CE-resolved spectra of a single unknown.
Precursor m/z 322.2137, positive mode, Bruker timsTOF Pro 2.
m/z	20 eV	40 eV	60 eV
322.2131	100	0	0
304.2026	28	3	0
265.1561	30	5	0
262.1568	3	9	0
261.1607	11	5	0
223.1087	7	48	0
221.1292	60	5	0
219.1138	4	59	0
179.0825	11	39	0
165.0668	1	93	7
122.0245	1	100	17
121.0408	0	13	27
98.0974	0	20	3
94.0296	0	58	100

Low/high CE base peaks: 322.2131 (C17H28N3O3+) / 94.0296 (C5H4NO+).
{"adduct": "[M+H]+", "formula": "C17H27N3O3", "smiles": "CC(C)Oc1ccc(C(=O)N2CC(C)N(CCO)C(C)C2)nc1"}
